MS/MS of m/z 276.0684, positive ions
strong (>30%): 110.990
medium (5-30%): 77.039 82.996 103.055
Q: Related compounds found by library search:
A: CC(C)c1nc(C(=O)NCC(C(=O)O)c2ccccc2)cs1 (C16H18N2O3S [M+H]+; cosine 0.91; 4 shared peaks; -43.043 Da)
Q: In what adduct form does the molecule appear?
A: [M+H]+
Q: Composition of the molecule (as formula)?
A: C14H13NO3S
Q: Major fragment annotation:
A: 110.990 C5H3OS+, 103.055 C8H7+, 82.996 C4H3S+, 77.039 C6H5+
Q: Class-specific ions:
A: 77.039 = phenyl
Q: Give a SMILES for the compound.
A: c1cccc(C(CNC(=O)c2cccs2)C(=O)O)c1
Q: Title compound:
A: 2-phenyl-3-[(thiophen-2-yl)formamido]propanoic acid
Q: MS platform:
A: Bruker timsTOF Pro 2
Q: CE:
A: 60 eV
Q: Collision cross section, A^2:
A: 230.3
